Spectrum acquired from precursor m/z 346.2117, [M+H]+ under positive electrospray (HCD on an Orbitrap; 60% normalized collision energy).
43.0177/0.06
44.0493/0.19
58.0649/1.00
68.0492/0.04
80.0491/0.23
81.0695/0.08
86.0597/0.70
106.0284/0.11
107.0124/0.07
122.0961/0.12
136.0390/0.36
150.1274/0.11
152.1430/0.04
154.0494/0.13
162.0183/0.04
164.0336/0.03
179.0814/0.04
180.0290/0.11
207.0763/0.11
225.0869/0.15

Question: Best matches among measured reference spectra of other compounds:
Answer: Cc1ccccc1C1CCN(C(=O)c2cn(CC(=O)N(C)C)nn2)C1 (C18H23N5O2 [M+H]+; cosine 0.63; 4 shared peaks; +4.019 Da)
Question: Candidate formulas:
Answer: C17H29F2N3S (-1.7 ppm), C12H24FN9O2 (+2.1 ppm), C19H27N3O3 (-2.4 ppm), C19H30ClF2N (+2.7 ppm), C11H29ClFN7O2 (-3.2 ppm); 14 CHNOPSFCl formulas within 5 ppm
Question: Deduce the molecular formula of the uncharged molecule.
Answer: C19H27N3O3
Question: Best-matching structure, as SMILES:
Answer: CN(C)C(=O)Cn1cccc(C(=O)N2CCCC(C3CCC3)C2)c1=O
